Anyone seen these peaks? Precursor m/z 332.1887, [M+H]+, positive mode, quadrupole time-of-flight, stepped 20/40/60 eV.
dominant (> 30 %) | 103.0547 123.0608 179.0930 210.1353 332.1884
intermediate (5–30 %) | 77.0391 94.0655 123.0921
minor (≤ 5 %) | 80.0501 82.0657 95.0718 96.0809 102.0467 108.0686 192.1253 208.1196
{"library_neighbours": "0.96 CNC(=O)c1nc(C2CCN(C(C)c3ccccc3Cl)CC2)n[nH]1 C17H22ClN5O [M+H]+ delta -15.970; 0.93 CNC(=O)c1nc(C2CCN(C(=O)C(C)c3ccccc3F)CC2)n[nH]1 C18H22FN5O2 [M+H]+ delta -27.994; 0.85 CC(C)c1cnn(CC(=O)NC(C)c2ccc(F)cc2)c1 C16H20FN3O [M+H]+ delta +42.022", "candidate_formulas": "C17H22FN5O (+1.8 ppm), C15H27FN3O2P (-3.2 ppm), C12H22F5N5 (+5.7 ppm), C12H28F2N3O3P (-6.7 ppm); 25 CHNOPSFCl formulas within 10 ppm", "formula": "C17H22FN5O", "precursor_ion": "C17H23FN5O+", "diagnostic_ions": "77.0391 = phenyl", "smiles": "CNC(=O)c1nc(C2CCN(C(C)c3ccccc3F)CC2)n[nH]1"}
